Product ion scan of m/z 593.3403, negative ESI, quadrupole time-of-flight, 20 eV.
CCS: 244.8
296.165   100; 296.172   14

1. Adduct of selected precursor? [2M-H]-
2. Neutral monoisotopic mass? 297.1729
3. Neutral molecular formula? C19H23NO2
4. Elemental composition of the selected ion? C38H45N2O4-
5. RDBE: 9
